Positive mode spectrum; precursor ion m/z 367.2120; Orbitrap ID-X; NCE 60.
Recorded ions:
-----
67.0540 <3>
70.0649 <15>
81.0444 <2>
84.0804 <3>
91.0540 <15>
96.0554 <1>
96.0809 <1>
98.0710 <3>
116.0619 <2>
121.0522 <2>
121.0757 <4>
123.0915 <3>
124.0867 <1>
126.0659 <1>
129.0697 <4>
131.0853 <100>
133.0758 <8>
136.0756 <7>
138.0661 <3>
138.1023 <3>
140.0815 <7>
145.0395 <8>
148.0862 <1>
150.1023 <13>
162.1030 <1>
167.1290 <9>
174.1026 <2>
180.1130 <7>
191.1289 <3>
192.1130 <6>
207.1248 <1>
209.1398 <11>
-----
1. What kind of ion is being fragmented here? [M+H]+
2. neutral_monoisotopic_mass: 366.2056
3. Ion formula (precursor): C21H27N4O2+
4. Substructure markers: 91.0540 = benzyl/tropylium
5. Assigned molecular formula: C21H26N4O2
6. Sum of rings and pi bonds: 11
7. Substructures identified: amide, benzene ring, piperidine, pyrazole
8. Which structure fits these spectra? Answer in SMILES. CC(=O)Nc1cn[nH]c1C1CCCN(C(=O)C2CCCc3ccccc32)C1
